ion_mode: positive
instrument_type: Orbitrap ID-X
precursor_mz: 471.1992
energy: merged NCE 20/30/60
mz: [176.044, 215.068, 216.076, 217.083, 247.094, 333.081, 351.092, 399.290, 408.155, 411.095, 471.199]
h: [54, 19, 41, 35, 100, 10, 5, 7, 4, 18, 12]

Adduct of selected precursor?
[M+Na]+
Q: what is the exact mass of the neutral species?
448.2097
Which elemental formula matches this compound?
C24H32O8
How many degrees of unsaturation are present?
9
Structural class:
Organic oxygen compounds / Organooxygen compounds
Predicted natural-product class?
Shikimates and Phenylpropanoids / Lignans
Best-matching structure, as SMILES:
C=CCC1=CC2(OC)C(=O)C(OC)(OC)C1C1C(OC)(OC)C(=O)C(OC)=CC12CC=C
What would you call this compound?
Asatone
Organisms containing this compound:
Asarum hexalobum, Asarum tamaense, Asarum subglobosum, Asarum savatieri, among others
